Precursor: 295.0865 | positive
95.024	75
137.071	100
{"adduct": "[M+H]+", "neutral_mass": "294.0787", "candidate_formulas": "C12H20ClO4P (+1.5 ppm), C12H14N4O3S (+1.9 ppm), C10H16FN2O5P (+3.9 ppm), C10H16F5O2P (-5.4 ppm), C11H16ClF5O (-6.0 ppm); 48 CHNOPSFCl formulas within 10 ppm", "formula": "C12H14N4O3S", "rdbe": "8", "smiles": "CCCn1cc(C(=O)NCc2nc(C(=O)O)cs2)cn1", "instrument": "Bruker timsTOF Pro 2", "collision_energy": "20/40/60 eV combined", "ccs": "171.0"}
